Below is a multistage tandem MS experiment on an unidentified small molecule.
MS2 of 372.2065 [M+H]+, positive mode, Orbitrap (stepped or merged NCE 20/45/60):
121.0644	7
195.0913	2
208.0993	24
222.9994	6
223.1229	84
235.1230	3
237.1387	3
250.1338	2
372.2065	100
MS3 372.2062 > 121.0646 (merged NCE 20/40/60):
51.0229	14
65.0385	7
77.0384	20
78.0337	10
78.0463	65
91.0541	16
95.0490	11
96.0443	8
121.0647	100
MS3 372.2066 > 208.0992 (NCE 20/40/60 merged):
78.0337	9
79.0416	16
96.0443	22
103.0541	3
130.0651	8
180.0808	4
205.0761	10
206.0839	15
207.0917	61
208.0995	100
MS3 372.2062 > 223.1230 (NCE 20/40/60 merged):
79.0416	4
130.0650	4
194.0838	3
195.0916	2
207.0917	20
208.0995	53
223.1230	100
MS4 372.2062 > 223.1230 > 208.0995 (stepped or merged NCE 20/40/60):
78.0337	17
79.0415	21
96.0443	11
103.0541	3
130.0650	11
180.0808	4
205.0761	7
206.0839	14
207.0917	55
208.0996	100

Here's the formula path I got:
C24H26N3O+ -(C16H17N3)-> C8H9O+
C24H26N3O+ -(C10H14NO)-> C14H12N2+
C24H26N3O+ -(C9H11NO)-> C15H15N2+ -(CH3)-> C14H12N2+
Formula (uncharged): C24H25N3O
Annotation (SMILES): c1cc(OC)ccc1CNCc1c(-c2ccc(CC)cc2)nc2ccccn12
What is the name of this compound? {[2-(4-ETHYLPHENYL)IMIDAZO[1,2-A]PYRIDIN-3-YL]METHYL}[(4-METHOXYPHENYL)METHYL]AMINE
